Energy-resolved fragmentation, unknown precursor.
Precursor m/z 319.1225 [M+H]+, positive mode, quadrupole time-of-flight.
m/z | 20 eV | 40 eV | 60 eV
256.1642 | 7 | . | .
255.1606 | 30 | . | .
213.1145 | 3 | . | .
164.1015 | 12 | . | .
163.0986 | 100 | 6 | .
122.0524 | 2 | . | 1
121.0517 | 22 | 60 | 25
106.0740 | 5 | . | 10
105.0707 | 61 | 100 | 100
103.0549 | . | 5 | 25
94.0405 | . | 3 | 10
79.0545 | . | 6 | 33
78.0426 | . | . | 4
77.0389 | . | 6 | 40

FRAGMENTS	105.0707 C8H9+; 103.0549 C8H7+; 94.0405 C4H4N3+; 79.0545 C6H7+; 77.0389 C6H5+
FORMULA	C15H18N4O2S
SMILES	Cc1ccccc1CS(=O)(=O)Nc1nn(C(C)C)cc1C#N
